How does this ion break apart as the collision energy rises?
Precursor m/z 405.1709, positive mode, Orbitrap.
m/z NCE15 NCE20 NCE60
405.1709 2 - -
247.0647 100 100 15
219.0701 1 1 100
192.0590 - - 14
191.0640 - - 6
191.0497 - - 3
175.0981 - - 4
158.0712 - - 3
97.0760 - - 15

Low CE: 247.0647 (C11H11N4OS+) most intense. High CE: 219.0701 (C10H11N4S+) most intense.
Q: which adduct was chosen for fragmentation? [M+H]+
Assign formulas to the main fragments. 247.0647 C11H11N4OS+, 219.0701 C10H11N4S+, 192.0590 C9H10N3S+, 97.0760 C5H9N2+
Formula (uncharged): C18H24N6O3S
Predicted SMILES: CCOC(=O)N1CCN(C(=O)CSc2ccc(-n3nc(C)cc3C)nn2)CC1
